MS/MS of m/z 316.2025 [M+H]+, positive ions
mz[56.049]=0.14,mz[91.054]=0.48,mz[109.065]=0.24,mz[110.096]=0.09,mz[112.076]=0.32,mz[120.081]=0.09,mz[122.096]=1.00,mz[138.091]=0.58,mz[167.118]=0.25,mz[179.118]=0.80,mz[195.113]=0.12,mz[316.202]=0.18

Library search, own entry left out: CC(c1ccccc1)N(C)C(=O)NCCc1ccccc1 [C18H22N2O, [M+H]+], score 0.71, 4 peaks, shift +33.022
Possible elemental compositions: C18H25N3O2 (+1.7 ppm), C16H30NO3P (-3.5 ppm), C17H30ClNO2 (-4.1 ppm); 12 CHNOPSFCl formulas within 5 ppm
Q: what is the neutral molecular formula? C18H25N3O2
Elemental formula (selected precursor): C18H26N3O2+
Connectivity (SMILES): CN(Cc1ccccc1)C(=O)CNC(=O)C1CC12CCNCC2
Instrument: Orbitrap ID-X
Collision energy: 30% (normalized)
